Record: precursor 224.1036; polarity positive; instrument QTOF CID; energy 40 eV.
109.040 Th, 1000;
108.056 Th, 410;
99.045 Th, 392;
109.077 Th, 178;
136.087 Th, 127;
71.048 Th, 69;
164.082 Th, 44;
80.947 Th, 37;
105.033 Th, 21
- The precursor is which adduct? [M+H-CH3OH]+
- Best-fit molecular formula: C11H17N3O4
- Elemental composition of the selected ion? C10H14N3O3+
- Write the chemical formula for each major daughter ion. 136.087 C7H10N3+, 109.040 C5H5N2O+, 108.056 C5H6N3+, 99.045 C5H7O2+, 71.048 C4H7O+
- Deduced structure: COCC(C)(CC(=O)O)NC(=O)c1cc(C)[nH]n1
